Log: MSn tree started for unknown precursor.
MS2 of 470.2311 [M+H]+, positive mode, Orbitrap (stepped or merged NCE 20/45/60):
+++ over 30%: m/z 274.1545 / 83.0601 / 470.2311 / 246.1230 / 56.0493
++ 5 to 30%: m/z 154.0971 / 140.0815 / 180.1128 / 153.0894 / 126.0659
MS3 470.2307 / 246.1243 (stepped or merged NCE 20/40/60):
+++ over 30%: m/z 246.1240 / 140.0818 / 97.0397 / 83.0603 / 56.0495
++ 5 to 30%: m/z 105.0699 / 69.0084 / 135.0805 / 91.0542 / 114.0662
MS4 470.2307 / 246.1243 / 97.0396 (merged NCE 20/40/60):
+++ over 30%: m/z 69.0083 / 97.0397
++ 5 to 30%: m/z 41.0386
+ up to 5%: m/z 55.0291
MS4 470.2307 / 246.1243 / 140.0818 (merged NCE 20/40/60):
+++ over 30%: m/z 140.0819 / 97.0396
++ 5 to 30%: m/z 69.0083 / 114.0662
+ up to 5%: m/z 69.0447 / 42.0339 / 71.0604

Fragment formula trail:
C25H33ClN5O2+, minus C12H17ClN2 gives C13H16N3O2+, minus C9H11NO gives C4H5N2O+
C25H33ClN5O2+, minus C12H17ClN2 gives C13H16N3O2+, minus C7H6O gives C6H10N3O+
{"formula": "C25H32ClN5O2", "name": "nefazodone", "smiles": "CCc1nn(CCCN2CCN(c3cccc(Cl)c3)CC2)c(=O)n1CCOc1ccccc1"}
